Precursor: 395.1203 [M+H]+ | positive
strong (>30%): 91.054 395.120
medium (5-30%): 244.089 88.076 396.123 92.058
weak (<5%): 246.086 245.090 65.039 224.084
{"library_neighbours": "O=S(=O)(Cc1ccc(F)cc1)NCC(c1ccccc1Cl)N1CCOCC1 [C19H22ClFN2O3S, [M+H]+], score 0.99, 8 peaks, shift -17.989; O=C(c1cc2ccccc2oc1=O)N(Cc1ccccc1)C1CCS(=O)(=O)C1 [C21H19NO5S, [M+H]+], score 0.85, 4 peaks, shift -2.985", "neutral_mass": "394.1118", "formula": "C19H23ClN2O3S", "smiles": "O=S(=O)(Cc1ccccc1)NCC(c1ccccc1Cl)N1CCOCC1", "instrument": "Bruker timsTOF Pro 2", "collision_energy": "stepped 20/40/60 eV", "ccs": "184.0"}
